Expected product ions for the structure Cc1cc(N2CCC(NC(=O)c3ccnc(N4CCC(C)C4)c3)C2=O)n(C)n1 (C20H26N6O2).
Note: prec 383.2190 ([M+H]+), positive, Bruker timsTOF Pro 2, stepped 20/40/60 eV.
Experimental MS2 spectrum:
mz,intensity,formula
383.220,100,C20H27N6O2+
124.088,24,C6H10N3+
244.145,24,C14H18N3O+
232.145,23,C13H18N3O+
150.104,15,C8H12N3+
161.108,15,C10H13N2+
189.102,15,C11H13N2O+
134.097,10,
162.115,10,C10H14N2+
206.130,8,C11H16N3O+
204.150,7,C12H18N3+
148.088,6,C8H10N3+
188.083,5,C10H10N3O+
176.083,3,C9H10N3O+
230.128,3,C13H16N3O+
152.119,3,C8H14N3+
146.084,2,C9H10N2+
242.129,2,C14H16N3O+
177.140,2,
150.067,2,C7H8N3O+
